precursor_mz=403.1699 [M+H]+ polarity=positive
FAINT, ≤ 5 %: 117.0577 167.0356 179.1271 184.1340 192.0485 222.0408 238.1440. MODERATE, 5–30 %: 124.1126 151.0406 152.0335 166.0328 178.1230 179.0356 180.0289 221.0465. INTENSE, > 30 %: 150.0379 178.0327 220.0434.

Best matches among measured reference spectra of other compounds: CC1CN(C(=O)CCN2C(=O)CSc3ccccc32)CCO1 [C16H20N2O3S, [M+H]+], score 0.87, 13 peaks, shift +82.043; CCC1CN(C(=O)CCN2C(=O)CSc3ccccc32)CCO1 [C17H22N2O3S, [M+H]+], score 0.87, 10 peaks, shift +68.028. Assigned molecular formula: C21H26N2O4S. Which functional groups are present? ester, amide, lactam, methoxy, thioether, benzene ring, pyrrolidine. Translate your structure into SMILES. COC(=O)C1CC2CCCCC2N1C(=O)CCN1C(=O)CSc2ccccc21. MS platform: Bruker timsTOF Pro 2. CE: 40 eV. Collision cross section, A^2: 196.1.
